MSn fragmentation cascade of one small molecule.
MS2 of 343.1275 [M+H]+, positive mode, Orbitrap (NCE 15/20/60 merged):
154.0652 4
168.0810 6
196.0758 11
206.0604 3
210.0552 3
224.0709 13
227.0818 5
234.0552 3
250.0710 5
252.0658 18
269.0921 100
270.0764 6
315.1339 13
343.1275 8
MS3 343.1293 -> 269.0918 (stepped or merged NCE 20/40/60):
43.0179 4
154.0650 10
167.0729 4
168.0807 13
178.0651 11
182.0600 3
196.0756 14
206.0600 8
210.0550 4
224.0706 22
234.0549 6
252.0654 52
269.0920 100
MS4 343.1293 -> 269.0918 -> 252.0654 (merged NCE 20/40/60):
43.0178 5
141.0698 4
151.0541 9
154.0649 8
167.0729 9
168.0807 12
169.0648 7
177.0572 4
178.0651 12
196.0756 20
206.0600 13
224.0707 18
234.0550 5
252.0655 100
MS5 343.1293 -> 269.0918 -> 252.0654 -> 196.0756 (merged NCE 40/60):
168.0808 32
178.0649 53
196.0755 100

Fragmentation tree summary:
C18H19N2O5+ -(C3H6O2)-> C15H13N2O3+ -(H3N)-> C15H10NO3+ -(C2O2)-> C13H10NO+
1. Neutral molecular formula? C18H18N2O5
2. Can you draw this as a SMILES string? CCOC(=O)C1=C(N)OC(C)=C(C(C)=O)C12C(=O)Nc1ccccc12
